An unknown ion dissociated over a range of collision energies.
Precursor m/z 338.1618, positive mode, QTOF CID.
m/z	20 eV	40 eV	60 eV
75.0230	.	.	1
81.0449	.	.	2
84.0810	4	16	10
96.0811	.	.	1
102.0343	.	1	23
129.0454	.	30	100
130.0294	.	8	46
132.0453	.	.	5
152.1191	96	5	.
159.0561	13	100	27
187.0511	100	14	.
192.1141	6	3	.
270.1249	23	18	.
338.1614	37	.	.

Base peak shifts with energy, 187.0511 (C10H7N2O2+) first, then 129.0454 (C8H5N2+) at the top of the ramp.
Adduct: [M+H]+
Fragments: 270.1249 C15H16N3O2+; 187.0511 C10H7N2O2+; 159.0561 C9H7N2O+; 152.1191 C8H14N3+; 130.0294 C8H4NO+; 129.0454 C8H5N2+; 102.0343 C7H4N+; 84.0810 C5H10N+
Formula: C18H19N5O2
Smiles: O=C(Cn1cnc2ccccc2c1=O)N1CCCC1Cn1cccn1
